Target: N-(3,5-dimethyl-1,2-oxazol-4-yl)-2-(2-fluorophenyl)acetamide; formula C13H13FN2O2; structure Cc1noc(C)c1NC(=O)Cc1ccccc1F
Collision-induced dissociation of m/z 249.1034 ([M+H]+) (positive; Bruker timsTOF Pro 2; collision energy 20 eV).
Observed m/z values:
> 30 %	109.045, 113.072
5–30 %	86.061, 96.045, 207.094
≤ 5 %	249.103
